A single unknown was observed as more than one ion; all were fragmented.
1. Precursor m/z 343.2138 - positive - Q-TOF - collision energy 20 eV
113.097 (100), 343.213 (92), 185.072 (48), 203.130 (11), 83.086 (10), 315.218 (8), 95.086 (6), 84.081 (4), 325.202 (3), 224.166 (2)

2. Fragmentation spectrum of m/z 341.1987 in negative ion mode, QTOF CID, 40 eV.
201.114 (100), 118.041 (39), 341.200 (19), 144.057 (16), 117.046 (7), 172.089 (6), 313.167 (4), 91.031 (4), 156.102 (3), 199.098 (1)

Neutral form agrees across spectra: 342.2065 from 343.2138 as [M+H]+, 342.2060 from 341.1987 as [M-H]-.
So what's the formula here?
C19H26N4O2
Main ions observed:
from the [M-H]- precursor, 201.114 C11H13N4-; 172.089 C10H10N3-; 144.057 C8H6N3-; 118.041 C6H4N3-; 117.046 C7H5N2-
Proposed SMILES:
CC(C)C1CCOC1C(=O)N1CCC(Nc2ccc(C#N)cn2)CC1
